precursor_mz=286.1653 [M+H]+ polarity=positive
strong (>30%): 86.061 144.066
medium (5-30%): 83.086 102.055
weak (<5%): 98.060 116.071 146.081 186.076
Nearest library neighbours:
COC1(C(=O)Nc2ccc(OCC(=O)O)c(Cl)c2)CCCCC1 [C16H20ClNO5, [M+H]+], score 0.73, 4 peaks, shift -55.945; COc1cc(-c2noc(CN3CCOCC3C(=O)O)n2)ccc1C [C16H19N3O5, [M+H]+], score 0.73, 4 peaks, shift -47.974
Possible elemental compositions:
C14H23NO5 (+1.4 ppm), C15H27NS2 (-1.6 ppm), C15H19N5O (-3.3 ppm), C12H22F3NO3 (+10.0 ppm); 14 CHNOPSFCl formulas within 10 ppm
Give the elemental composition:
C14H23NO5
Precursor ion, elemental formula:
C14H24NO5+
Please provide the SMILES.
O=C(O)CC1COCCN1C(=O)COC1CCCCC1
Instrument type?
Bruker timsTOF Pro 2
Collision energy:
40 eV
Collision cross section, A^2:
168.5
